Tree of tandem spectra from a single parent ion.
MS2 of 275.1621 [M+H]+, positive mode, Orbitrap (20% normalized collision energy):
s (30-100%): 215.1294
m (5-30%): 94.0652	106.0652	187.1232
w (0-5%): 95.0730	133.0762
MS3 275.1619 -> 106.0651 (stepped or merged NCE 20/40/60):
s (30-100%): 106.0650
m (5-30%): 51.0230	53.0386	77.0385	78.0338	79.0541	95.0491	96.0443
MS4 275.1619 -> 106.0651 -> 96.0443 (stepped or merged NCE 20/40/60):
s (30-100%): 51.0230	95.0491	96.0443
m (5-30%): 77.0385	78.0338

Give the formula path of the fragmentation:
C13H19N6O+ -(C6H11N5O)-> C7H8N+
Q: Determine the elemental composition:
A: C13H18N6O
Q: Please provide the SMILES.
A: n1(CCc2cccnc2)cc(C(C)(C)NC(N)=O)nn1
